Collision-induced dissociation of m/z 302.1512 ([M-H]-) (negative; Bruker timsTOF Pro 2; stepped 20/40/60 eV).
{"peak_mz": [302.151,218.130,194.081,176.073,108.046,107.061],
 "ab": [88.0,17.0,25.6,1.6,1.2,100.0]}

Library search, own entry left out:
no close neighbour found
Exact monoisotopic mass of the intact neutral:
303.1583
Which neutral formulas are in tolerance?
C16H21N3O3 (+0.6 ppm), C11H24F3N3OS (-2.4 ppm), C13H22FN3O4 (-3.2 ppm), C14H20F3N3O (+8.7 ppm); 20 CHNOPSFCl formulas within 10 ppm
What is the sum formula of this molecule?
C16H21N3O3
Composition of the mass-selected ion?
C16H20N3O3-
Elucidated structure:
Cc1ccnc(NC(=O)C2CCN(C(=O)C3(O)CC3)CC2)c1
